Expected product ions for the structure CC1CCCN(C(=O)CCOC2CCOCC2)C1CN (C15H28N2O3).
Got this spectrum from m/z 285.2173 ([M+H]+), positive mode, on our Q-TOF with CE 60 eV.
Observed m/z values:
112.113:999 166.123:559 95.086:283 84.081:155 96.081:114 98.097:101 165.140:100 93.070:85 184.135:77 110.097:75 83.086:67 124.113:63 82.065:47 91.055:46 77.039:45 183.149:37 94.067:36 97.089:36 79.054:34 67.055:32
CCS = 170.4
